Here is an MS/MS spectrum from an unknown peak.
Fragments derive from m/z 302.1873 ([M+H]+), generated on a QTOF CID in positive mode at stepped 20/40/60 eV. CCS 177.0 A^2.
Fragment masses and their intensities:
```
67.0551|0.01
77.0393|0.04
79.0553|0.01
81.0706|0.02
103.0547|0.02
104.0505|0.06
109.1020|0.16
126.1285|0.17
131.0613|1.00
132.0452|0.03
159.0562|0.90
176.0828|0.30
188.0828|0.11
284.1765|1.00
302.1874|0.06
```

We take [M+H]+, so the intact neutral weighs 302.1873 - 1.0073 = 301.1800 Da.
Got 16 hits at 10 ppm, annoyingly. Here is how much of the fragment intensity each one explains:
C8H25FN7O2P +2.9 ppm, 65%
C17H23N3O2 +3.3 ppm, 100%
C12H24ClN7 +6.1 ppm, 46%
C10H20FN9O +8.4 ppm, 39%
The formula C17H23N3O2 best accounts for the observed fragments, at +3.3 ppm and RDBE 8.
Taking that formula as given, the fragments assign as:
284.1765 C17H22N3O+, loss of water (H2O)
188.0828 C10H10N3O+, loss of C7H14O
176.0828 C9H10N3O+, loss of C8H14O
159.0562 C9H7N2O+, loss of C8H17NO
131.0613 C8H7N2+, loss of C9H17NO2
126.1285 C8H16N+, loss of C9H8N2O2
109.1020 C8H13+, loss of C9H11N3O2
Pretty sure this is rac-N-{2-[(1R,2R)-2-hydroxycyclohexyl]ethyl}-2-(1H-indazol-5-yl)acetamide, C17H23N3O2, SMILES O=C(Cc1ccc2[nH]ncc2c1)NCCC1CCCCC1O.
